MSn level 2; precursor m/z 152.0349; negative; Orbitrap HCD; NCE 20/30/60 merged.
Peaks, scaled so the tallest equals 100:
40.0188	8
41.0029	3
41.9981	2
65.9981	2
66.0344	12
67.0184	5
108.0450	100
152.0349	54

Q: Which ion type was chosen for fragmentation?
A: [M-H]-
Q: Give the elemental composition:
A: C7H7NO3
Q: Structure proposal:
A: Nc1ccc(C(=O)O)c(O)c1
Q: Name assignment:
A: 4-Aminosalicylic acid
